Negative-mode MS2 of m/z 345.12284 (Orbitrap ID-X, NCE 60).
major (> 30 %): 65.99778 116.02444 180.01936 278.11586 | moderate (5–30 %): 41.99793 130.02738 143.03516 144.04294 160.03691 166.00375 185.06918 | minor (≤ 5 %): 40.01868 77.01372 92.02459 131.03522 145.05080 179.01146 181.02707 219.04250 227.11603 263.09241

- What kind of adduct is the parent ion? [M-H]-
- The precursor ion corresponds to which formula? C16H18ClN6O-
- Formula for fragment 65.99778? C3NO-
- Are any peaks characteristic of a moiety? 41.99793 = cyanate
- Neutral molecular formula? C16H19ClN6O
- Which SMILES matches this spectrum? C1CN(C(=O)CC#N)CC(N(C)c2nc(Cl)nc3[nH]ccc23)C1C
